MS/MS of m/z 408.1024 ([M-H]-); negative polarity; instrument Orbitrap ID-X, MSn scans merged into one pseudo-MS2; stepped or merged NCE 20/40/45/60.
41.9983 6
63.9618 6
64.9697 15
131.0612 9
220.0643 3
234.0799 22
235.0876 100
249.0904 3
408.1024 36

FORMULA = C21H19N3O4S
GROUPS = sulfonamide; benzene ring; furan
SMILES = Cc1ccc(-c2noc(-c3cccc(S(=O)(=O)NCc4ccc(C)o4)c3)n2)cc1
NAME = N-[(5-METHYLFURAN-2-YL)METHYL]-3-[3-(4-METHYLPHENYL)-1,2,4-OXADIAZOL-5-YL]BENZENE-1-SULFONAMIDE
